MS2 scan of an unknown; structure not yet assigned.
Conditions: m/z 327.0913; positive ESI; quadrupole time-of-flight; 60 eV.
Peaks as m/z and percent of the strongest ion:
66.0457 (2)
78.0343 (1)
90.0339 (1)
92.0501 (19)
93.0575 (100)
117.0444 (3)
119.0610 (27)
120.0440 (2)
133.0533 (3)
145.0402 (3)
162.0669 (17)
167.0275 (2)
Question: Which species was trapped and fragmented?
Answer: [M+H]+
Question: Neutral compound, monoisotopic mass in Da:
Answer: 326.0837
Question: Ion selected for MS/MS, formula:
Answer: C16H15N4O2S+
Question: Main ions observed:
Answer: 119.0610 C7H7N2+, 93.0575 C6H7N+, 92.0501 C6H6N+
Question: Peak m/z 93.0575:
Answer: C6H7N+
Question: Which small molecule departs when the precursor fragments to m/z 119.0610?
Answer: C9H8N2O2S
Question: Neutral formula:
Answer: C16H14N4O2S
Question: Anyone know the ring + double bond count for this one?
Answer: 12
Question: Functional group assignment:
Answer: amide; methoxy; benzene ring; pyridine
Question: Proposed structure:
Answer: c1cc(OC)ccc1-c1nsc(NC(=O)c2ccc(C)nc2)n1
